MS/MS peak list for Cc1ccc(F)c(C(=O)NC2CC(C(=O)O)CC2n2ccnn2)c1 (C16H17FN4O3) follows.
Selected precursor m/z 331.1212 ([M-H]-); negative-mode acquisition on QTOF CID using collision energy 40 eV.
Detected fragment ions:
strong (>30%): 173.0718 109.0457 [C7H6F-]
medium (5-30%): 68.0252 [C2H2N3-] 197.0711 89.0391 [C7H5-] 152.0511 [C8H7FNO-] 129.0580 239.1186 130.0658 [C9H8N-] 155.0614 149.0732 210.0798
